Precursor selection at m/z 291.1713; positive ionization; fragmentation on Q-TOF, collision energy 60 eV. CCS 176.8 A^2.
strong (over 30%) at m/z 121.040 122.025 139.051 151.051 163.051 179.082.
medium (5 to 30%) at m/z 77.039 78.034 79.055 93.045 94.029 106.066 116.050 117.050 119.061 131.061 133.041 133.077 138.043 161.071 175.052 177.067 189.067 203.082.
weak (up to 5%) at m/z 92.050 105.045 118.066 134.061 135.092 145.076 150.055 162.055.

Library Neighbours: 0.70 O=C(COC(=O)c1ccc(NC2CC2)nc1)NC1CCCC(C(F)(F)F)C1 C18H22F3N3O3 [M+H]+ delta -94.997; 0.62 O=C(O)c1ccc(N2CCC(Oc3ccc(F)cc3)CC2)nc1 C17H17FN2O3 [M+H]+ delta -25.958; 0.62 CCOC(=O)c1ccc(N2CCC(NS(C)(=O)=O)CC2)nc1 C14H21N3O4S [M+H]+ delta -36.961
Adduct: [M+H]+
Candidate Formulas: C16H22N2O3 (+3.4 ppm), C14H24F2N2S (+4.1 ppm), C14H19FN6 (-5.2 ppm), C16H22F4 (-6.0 ppm), C13H23F5O (-9.9 ppm); 16 CHNOPSFCl formulas within 10 ppm
Formula: C16H22N2O3
Groups: ester; pyridine; morpholine
Name: cyclobutyl 6-(2,6-dimethylmorpholin-4-yl)pyridine-3-carboxylate
Smiles: CC1CN(c2ccc(C(=O)OC3CCC3)cn2)CC(C)O1
